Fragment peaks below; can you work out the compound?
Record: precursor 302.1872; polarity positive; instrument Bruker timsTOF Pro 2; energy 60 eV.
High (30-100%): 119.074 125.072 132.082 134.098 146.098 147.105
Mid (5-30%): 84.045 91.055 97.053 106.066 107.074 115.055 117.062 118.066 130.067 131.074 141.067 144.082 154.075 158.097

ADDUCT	[M+H]+
NEUTRAL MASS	301.1790
FRAGMENTS	147.105 C10H13N+; 146.098 C10H12N+; 134.098 C9H12N+; 132.082 C9H10N+; 119.074 C8H9N+
FORMULA	C17H23N3O2
RDBE	8
GROUPS	aniline nitrogen; benzene ring; pyrimidine
SMILES	Cc1cccc(C(C)C)c1NCc1cc(=O)n(C)c(=O)n1C
NAME	1,3-dimethyl-6-({[2-methyl-6-(propan-2-yl)phenyl]amino}methyl)-1,2,3,4-tetrahydropyrimidine-2,4-dione
